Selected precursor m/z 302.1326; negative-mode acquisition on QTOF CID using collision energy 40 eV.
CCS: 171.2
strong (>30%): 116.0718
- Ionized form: [M-H]-
- Formulas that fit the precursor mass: C14H23FNO3P (-0.3 ppm), C13H19F2N3O3 (+1.4 ppm), C13H19F6N (-7.6 ppm), C11H19ClFN7 (+8.0 ppm); 28 CHNOPSFCl formulas within 10 ppm
- Candidate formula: C13H19F2N3O3
- What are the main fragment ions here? 116.0718 C5H10NO2-
- Structure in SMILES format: Cc1nn(C(F)F)c(C)c1CC(=O)NC(C(=O)O)C(C)C
